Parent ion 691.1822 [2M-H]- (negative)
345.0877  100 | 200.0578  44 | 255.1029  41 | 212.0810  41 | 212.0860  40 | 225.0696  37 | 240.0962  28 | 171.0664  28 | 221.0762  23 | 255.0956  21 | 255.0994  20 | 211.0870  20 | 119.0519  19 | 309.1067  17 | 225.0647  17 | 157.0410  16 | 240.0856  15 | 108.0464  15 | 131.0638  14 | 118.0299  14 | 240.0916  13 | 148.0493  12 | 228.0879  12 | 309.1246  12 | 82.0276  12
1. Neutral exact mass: 346.0945
2. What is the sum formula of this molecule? C15H15ClN6O2
3. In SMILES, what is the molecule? Cc1noc(Cl)c1CCC(=O)Nc1cccc(Cc2nn[nH]n2)c1
4. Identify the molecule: 3-(5-chloro-3-methyl-1,2-oxazol-4-yl)-N-{3-[(2H-1,2,3,4-tetrazol-5-yl)methyl]phenyl}propanamide
5. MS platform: Bruker timsTOF Pro 2
6. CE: 60 eV
7. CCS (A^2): 248.6
